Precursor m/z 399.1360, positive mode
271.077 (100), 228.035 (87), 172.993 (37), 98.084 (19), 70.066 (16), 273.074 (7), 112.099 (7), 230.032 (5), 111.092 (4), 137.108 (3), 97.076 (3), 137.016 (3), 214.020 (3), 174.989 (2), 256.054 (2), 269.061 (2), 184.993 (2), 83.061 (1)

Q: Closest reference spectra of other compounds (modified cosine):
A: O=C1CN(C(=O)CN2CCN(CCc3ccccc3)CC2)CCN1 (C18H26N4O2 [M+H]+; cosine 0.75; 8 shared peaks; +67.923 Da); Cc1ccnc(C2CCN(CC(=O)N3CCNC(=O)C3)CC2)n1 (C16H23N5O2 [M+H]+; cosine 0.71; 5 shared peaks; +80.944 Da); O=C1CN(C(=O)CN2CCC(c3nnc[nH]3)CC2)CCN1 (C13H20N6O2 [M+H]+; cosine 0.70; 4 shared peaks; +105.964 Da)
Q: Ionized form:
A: [M+H]+
Q: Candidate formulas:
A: C18H24Cl2N4O2 (+2.7 ppm), C17H25ClF2O6 (-5.1 ppm), C14H28ClN4O3PS (-5.3 ppm), C17H29F2O2PS2 (-6.9 ppm), C17H20F6N2S (+9.0 ppm); 171 CHNOPSFCl formulas within 10 ppm
Q: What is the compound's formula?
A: C18H24Cl2N4O2
Q: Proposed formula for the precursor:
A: C18H25Cl2N4O2+
Q: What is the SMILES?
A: C(c1nc(C(C)OC)no1)N1CCN(CCc2ccc(Cl)c(Cl)c2)CC1
Q: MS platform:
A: Bruker timsTOF Pro 2
Q: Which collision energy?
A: 40 eV
Q: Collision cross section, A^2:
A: 190.2
